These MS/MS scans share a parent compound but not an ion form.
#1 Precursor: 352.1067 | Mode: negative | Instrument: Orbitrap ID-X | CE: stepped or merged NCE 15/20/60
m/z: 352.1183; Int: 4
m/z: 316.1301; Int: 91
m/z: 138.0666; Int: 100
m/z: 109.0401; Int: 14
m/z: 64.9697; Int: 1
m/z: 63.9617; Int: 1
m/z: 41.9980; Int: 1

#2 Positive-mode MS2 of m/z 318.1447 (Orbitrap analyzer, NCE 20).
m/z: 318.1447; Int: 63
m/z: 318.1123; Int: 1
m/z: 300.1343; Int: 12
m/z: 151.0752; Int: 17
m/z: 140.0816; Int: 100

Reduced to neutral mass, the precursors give 317.1373 from 352.1067 as [M+Cl]-, 317.1374 from 318.1447 as [M+H]+.
Q: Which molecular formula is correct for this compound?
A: C16H19N3O4
Q: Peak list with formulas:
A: from the [M+Cl]- precursor, 316.1301 C16H18N3O4-, 109.0401 C5H5N2O-
Q: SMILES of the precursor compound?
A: COc1ccc(CC(=O)NCc2nc(=O)cc(C)[nH]2)cc1OC
